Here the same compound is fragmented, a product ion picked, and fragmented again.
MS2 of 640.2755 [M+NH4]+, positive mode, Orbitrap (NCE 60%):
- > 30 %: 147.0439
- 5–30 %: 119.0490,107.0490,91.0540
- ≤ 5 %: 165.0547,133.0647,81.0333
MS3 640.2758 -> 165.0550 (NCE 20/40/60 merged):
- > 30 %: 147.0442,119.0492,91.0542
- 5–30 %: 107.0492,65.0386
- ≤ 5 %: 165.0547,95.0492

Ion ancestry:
C34H42NO11+ -(C25H33NO8)-> C9H9O3+
FORMULA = C34H38O11
SMILES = O=C(CCc1ccc(O)cc1)CC(CCc1ccc(O)cc1)OC1OC(COC(=O)C=Cc2ccc(O)cc2)C(O)C(O)C1O
